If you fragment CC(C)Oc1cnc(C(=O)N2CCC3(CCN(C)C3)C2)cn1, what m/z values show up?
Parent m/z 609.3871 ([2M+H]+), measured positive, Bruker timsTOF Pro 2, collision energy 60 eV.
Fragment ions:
s > 30 %: m/z 124.1124, 152.0458, 263.1509, 305.1959
m 5–30 %: m/z 70.0647, 81.0712, 123.0194, 139.1239, 140.0460, 182.0928, 194.0916, 194.0979, 220.1086
w ≤ 5 %: m/z 140.0483, 245.1411
